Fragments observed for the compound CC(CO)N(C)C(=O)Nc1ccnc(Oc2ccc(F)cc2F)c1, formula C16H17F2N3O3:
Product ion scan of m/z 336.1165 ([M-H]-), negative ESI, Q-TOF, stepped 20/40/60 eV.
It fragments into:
| Peak m/z | height | ion |
| :--- | :--- | :--- |
| 150.0358 | 134 |  |
| 175.0314 | 765 |  |
| 201.0470 | 999 | C11H6FN2O- |
| 221.0540 | 190 | C11H7F2N2O- |
| 227.0259 | 34 | C12H4FN2O2- |
| 241.0780 | 35 |  |
| 316.1106 | 706 | C16H15FN3O3- |
| 336.1161 | 311 | C16H16F2N3O3- |
